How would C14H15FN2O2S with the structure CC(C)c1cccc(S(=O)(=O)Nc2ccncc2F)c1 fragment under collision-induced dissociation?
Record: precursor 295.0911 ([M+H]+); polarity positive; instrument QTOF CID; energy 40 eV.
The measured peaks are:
77.039(4);
79.055(4);
85.033(22);
91.055(100);
93.071(4);
103.055(8);
104.062(6);
111.036(6);
112.044(87);
115.055(4);
117.071(17);
119.086(60);
147.092(5);
174.998(9);
215.098(9);
295.092(8)
Ion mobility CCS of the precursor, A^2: 171.3
